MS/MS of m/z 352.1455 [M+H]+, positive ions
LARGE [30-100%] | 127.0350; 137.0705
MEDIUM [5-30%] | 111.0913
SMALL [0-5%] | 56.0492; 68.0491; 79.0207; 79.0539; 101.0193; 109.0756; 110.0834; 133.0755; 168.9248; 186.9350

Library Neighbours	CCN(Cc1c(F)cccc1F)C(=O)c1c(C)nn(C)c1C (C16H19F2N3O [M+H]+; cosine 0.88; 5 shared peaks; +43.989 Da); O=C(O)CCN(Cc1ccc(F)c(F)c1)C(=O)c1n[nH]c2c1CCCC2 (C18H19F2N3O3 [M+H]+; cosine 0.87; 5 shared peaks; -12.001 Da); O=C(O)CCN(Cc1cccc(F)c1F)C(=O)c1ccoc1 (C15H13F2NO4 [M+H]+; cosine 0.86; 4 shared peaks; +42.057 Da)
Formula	C17H19F2N3O3
Fragments	137.0705 C7H9N2O+; 127.0350 C7H5F2+; 111.0913 C6H11N2+; 56.0492 C3H6N+
Smiles	Cc1nn(C)c(C)c1C(=O)N(CCC(=O)O)Cc1ccc(F)c(F)c1
Instrument	Orbitrap ID-X
Collision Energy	NCE 60
